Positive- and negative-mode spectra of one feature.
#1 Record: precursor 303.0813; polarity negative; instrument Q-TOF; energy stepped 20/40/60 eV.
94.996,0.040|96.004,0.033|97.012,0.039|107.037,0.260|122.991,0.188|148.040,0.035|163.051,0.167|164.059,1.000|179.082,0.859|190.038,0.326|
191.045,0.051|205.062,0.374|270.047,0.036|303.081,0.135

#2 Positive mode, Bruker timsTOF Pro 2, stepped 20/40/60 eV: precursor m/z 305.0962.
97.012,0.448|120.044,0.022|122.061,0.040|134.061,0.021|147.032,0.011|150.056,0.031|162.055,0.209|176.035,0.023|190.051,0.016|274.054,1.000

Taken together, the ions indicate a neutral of 304.0886 from 303.0813 as [M-H]-, 304.0889 from 305.0962 as [M+H]+.
{"formula": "C15H16N2O3S", "fragments": "from the [M+H]+ precursor, 274.054 C14H12NO3S+; 162.055 C9H8NO2+; 150.056 C8H8NO2+; 122.061 C7H8NO+; 97.012 C5H5S+", "smiles": "CNC(=O)c1cc(OC)ccc1NC(=O)Cc1cccs1"}
